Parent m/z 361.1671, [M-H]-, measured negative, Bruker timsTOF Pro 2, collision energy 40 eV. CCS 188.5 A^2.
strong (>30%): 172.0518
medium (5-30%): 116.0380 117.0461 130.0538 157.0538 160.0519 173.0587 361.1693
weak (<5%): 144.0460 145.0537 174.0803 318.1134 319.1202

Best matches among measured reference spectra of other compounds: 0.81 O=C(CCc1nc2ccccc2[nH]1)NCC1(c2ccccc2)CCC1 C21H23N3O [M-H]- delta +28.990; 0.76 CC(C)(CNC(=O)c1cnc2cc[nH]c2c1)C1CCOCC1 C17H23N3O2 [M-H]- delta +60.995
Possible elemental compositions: C21H22N4O2 (+0.3 ppm), C14H27F4N2O2P (-0.7 ppm), C18H31FO2S2 (-1.6 ppm), C10H25ClF2N8O2 (-3.7 ppm), C10H28ClFN8OS (-9.8 ppm); 65 CHNOPSFCl formulas within 10 ppm
Formula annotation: C21H22N4O2
Assigned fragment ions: 318.1134 C18H14N4O2-; 174.0803 C10H10N2O-; 172.0518 C9H6N3O-; 160.0519 C8H6N3O-; 117.0461 C7H5N2-; 116.0380 C7H4N2-
Identify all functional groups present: amide, benzene ring, pyridine, indole
Name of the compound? N-[2-(5-propoxy-1H-indol-3-yl)ethyl]-1H-pyrrolo[2,3-c]pyridine-4-carboxamide
Proposed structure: CCCOc1ccc2[nH]cc(CCNC(=O)c3cncc4[nH]ccc34)c2c1
